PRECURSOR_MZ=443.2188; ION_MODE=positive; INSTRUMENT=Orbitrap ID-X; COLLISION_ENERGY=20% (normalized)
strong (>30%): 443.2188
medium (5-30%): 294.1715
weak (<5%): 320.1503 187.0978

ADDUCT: [M+H]+
FORMULA: C25H26N6O2
CLASS: Benzene and substituted derivatives
SMILES: COc1ccc(NC(=O)N2CCC3(C2)Nc2cccnc2N=C3NCc2ccccc2)cc1
